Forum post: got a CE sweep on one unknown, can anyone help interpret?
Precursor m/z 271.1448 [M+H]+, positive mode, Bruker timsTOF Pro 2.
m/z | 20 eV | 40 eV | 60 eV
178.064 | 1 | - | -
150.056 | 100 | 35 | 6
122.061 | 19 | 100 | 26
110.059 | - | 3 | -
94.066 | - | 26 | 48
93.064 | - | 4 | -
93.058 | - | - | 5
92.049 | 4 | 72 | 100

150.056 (C8H8NO2+) is most intense at low collision energy but is overtaken by 92.049 (C6H6N+) at high collision energy.
fragments	150.056 C8H8NO2+, 122.061 C7H8NO+, 94.066 C6H8N+, 92.049 C6H6N+
formula	C16H18N2O2
smiles	CCN(C(=O)Cn1cccc(C)c1=O)c1ccccc1
